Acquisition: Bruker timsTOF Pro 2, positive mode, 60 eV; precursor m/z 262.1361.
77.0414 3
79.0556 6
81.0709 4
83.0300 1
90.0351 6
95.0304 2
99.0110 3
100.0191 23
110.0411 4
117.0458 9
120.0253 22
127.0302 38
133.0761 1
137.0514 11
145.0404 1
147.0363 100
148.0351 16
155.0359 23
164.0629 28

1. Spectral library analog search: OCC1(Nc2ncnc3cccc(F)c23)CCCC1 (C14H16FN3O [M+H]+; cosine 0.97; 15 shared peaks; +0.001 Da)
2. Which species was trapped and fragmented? [M+H]+
3. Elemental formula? C14H16FN3O
4. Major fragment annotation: 164.0629 C8H7FN3+, 147.0363 C8H4FN2+, 81.0709 C6H9+
5. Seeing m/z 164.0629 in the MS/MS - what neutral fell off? C6H10O
6. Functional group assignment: alcohol; benzene ring; pyrimidine; aryl fluoride
7. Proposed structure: OC1CCC(Nc2ncnc3cccc(F)c23)CC1
